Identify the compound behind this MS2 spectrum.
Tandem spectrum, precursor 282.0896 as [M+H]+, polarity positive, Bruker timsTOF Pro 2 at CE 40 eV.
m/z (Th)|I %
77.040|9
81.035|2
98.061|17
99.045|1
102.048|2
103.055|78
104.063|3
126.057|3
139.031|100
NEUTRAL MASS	281.0819
PRECURSOR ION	C14H17ClNO3+
FRAGMENTS	139.031 C8H8Cl+; 104.063 C8H8+; 103.055 C8H7+; 98.061 C5H8NO+; 77.040 C6H5+
DIAGNOSTIC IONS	77.040 = phenyl
FORMULA	C14H16ClNO3
RDBE	7
GROUPS	carboxylic acid; amide; benzene ring; aryl chloride
SMILES	CC(NC(=O)C1(C(=O)O)CCC1)c1cccc(Cl)c1
